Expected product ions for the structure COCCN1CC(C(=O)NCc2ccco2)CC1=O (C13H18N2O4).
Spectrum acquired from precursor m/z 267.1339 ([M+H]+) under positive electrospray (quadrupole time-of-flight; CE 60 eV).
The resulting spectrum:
dominant (>30%): 81.0340 [C5H5O+]
intermediate (5-30%): 82.0646 [C5H8N+]	110.0608 [C6H8NO+]
minor (<5%): 67.0417 [C4H5N+]
CCS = 161.0
